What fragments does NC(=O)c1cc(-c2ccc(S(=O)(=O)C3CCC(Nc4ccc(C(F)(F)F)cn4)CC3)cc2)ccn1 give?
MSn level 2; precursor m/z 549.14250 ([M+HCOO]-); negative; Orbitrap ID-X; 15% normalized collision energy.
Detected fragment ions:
44.99788	6
261.03290	33
439.17331	3
503.13486	100
549.14081	2
